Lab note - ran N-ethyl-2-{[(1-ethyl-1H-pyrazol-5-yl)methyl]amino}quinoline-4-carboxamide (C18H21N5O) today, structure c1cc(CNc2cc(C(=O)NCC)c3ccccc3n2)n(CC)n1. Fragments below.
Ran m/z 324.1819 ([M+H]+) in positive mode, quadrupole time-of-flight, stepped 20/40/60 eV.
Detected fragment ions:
strong (>30%): 81.0458 [C4H5N2+] 109.0770 [C6H9N2+] 228.1141 [C13H14N3O+] 324.1823 [C18H22N5O+]
weak (<5%): 97.0772 [C5H9N2+] 128.0503 [C9H6N+] 183.0562 [C11H7N2O+] 279.1246 [C16H15N4O+]
CCS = 180.9
